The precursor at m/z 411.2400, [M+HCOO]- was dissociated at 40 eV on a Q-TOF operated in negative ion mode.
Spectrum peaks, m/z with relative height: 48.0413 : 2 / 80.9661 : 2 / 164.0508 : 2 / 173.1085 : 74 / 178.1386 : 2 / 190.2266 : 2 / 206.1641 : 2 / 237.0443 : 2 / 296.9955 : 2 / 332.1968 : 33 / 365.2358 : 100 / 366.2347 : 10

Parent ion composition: C23H31N4O3-
The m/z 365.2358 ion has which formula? C22H29N4O-
Molecular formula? C22H30N4O
Unsaturation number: 10
Proposed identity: 1-[1-(2,3-dimethylphenyl)ethyl]-3-{[1-(pyridin-4-yl)piperidin-4-yl]methyl}urea
Suggested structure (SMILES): c1cc(N2CCC(CNC(=O)NC(C)c3cccc(C)c3C)CC2)ccn1
